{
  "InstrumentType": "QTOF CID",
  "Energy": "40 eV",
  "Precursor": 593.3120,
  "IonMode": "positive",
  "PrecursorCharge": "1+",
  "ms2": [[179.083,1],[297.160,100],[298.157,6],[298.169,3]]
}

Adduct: [2M+H]+
Formula: C18H20N2O2
Fragments: 297.160 C18H21N2O2+
Smiles: c1c(NC(=O)C2CC2c2ccccc2C)c(C)cc(=O)n1C
